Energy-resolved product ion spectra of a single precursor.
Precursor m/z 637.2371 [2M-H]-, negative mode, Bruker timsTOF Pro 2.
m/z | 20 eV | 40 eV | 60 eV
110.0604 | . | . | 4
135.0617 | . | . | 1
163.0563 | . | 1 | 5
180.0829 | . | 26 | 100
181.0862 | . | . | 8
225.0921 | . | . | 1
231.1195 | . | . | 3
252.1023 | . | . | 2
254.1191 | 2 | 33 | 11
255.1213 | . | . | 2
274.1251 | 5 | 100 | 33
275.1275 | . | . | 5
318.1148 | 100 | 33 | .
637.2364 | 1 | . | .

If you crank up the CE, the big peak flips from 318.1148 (C17H17FNO4-) to 180.0829 (C10H11FNO-).
Fragments: 318.1148 C17H17FNO4-; 274.1251 C16H17FNO2-; 254.1191 C16H16NO2-; 180.0829 C10H11FNO-
Formula: C17H18FNO4
Name: 5-({2-[(3-fluorophenyl)methyl]propanamido}methyl)-3-methylfuran-2-carboxylic acid
Smiles: Cc1cc(CNC(=O)C(C)Cc2cccc(F)c2)oc1C(=O)O
